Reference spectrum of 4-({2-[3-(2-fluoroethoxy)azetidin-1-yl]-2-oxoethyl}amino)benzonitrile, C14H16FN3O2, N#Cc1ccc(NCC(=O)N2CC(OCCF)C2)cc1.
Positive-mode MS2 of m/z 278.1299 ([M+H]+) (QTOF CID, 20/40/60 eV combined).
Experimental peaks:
77.039 : 44 <C3H6FO+>
102.035 : 108 <C4H5FNO+>
103.042 : 43 <C7H5N+>
104.050 : 98 <C4H7FNO+>
120.082 : 279 <C5H11FNO+>
131.061 : 1000 <C8H7N2+>
278.130 : 48 <C14H17FN3O2+>
CCS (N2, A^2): 172.3
